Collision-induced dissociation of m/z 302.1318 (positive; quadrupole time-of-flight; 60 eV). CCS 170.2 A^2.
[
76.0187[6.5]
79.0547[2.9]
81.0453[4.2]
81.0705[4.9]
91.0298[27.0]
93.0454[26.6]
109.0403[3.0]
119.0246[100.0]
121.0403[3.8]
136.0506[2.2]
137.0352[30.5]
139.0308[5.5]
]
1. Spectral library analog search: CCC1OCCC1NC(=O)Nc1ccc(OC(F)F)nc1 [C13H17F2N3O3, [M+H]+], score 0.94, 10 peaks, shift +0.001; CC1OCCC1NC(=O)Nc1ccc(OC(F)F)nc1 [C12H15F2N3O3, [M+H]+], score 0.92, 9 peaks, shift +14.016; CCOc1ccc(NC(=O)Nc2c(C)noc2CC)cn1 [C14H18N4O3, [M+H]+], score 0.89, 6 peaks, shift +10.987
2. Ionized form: [M+H]+
3. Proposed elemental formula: C13H17F2N3O3
4. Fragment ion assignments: 139.0308 C6H4FN2O+; 81.0705 C6H9+; 81.0453 C4H5N2+; 76.0187 C5H2N+
5. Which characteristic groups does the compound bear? alcohol; urea; pyridine
6. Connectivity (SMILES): O=C(NCC1CCCC1O)Nc1ccc(OC(F)F)nc1
